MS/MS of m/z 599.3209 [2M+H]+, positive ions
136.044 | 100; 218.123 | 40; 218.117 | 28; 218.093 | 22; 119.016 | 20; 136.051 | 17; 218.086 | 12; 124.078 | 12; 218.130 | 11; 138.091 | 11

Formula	C15H25NO3S
Smiles	C=CCCC(=O)N(C1CCCCC1)C1CCS(=O)(=O)C1
Instrument	Bruker timsTOF Pro 2
Collision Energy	60 eV
Ccs	243.3
